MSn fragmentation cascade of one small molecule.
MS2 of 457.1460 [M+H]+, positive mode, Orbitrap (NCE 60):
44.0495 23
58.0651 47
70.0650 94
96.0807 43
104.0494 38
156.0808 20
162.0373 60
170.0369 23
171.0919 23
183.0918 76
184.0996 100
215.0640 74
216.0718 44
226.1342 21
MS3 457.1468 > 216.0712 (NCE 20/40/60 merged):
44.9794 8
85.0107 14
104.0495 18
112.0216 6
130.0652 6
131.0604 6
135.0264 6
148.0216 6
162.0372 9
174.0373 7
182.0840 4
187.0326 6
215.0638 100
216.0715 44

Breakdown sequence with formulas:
C23H26ClN4O2S+ -(C11H14ClN2O2)-> C12H12N2S+
formula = C23H25ClN4O2S
smiles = C1CC2(CCN1C)N=C(SCC(=O)Nc1ccc(OC)c(Cl)c1)C(c1ccccc1)=N2
